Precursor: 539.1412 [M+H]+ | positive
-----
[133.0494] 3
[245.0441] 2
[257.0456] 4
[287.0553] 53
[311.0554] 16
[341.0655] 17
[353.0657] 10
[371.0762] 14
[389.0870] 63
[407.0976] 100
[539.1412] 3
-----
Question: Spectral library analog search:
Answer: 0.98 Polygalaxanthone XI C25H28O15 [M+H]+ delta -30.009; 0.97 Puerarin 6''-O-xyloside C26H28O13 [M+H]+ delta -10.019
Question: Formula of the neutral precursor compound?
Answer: C24H26O14
Question: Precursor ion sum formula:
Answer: C24H27O14+
Question: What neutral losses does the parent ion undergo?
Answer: C5H8O4 (an anhydropentose) to 407.0976
Question: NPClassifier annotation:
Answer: Shikimates and Phenylpropanoids > Xanthones > Plant xanthones
Question: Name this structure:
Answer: Sibiricaxanthone B
Question: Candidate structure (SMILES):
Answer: O=c1c2cc(O)ccc2oc2cc(O)c(C3OC(CO)C(O)C(O)C3OC3OCC(O)(CO)C3O)c(O)c12
Question: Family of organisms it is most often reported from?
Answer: Polygalaceae
Question: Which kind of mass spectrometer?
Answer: Orbitrap ID-X
Question: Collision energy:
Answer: 15% (normalized)
